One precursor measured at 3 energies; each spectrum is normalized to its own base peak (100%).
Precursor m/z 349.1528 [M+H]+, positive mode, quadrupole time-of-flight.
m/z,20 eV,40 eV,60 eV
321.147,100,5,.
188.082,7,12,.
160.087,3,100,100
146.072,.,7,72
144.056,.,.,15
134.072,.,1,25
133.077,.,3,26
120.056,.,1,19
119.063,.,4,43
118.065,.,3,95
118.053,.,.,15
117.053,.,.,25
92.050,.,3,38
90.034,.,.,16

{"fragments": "188.082 C10H10N3O+, 160.087 C9H10N3+, 146.072 C8H8N3+, 144.056 C8H6N3+, 92.050 C6H6N+, 90.034 C6H4N+", "formula": "C17H16N8O", "smiles": "Cc1cc(C(=O)Nc2cccc(-n3cnnn3)c2)c2c(C)nn(C)c2n1", "name": "1,3,6-trimethyl-N-[3-(1H-1,2,3,4-tetrazol-1-yl)phenyl]-1H-pyrazolo[3,4-b]pyridine-4-carboxamide"}
